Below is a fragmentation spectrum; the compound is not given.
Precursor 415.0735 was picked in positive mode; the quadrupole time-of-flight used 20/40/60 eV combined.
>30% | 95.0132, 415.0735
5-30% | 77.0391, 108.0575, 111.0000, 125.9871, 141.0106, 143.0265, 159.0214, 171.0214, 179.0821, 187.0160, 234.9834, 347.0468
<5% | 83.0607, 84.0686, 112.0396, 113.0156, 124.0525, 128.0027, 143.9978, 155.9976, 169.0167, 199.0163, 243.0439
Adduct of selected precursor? [M+H]+
Deduce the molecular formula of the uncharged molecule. C17H19ClN2O6S
Inferred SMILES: COc1cc(S(=O)(=O)N2CCN(C(=O)c3ccco3)CC2)c(OC)cc1Cl
